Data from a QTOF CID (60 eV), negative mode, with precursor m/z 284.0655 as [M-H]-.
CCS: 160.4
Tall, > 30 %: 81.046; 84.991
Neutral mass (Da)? 285.0725
Formula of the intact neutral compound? C12H10F3N3O2
Which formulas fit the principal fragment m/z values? 84.991 CF3O-, 81.046 C4H5N2-
Any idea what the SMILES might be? Cc1nc(C(=O)Nc2cccc(OC(F)(F)F)c2)c[nH]1
Name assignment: 2-methyl-N-[3-(trifluoromethoxy)phenyl]-1H-imidazole-4-carboxamide
